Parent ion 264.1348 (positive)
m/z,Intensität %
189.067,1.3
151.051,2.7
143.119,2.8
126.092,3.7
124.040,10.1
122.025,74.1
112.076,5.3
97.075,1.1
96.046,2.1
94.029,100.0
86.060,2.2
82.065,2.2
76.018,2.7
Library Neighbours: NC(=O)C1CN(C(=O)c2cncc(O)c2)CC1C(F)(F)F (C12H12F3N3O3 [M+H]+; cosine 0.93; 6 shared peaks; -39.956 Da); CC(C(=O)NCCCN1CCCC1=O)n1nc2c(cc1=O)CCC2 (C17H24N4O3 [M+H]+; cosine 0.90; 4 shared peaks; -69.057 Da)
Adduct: [M+H]+
Formula: C13H17N3O3
Precursor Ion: C13H18N3O3+
Fragments: 126.092 C7H12NO+; 124.040 C6H6NO2+; 122.025 C6H4NO2+; 112.076 C6H10NO+; 94.029 C5H4NO+
Groups: amide; tertiary amine; pyridine; morpholine; pyrrolidine
Smiles: CN1CCOC2CN(C(=O)c3cncc(O)c3)CC21
Instrument: Bruker timsTOF Pro 2
Collision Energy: 40 eV
Ccs: 159.0
